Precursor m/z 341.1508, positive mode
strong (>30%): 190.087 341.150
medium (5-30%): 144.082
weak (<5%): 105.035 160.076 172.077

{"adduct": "[M+H]+", "candidate_formulas": "C14H23F3N2O2S (+0.9 ppm), C13H22F2N2O6 (-3.1 ppm), C19H20N2O4 (+3.6 ppm); 61 CHNOPSFCl formulas within 10 ppm", "formula": "C19H20N2O4", "fragments": "190.087 C11H12NO2+; 144.082 C10H10N+", "groups": "carboxylic acid, amide, aniline nitrogen, benzene ring, morpholine", "smiles": "O=C(O)c1ccc(CNC(=O)c2ccccc2N2CCOCC2)cc1", "name": "4-({[2-(morpholin-4-yl)phenyl]formamido}methyl)benzoic acid", "instrument": "Bruker timsTOF Pro 2", "collision_energy": "20 eV", "ccs": "185.7"}
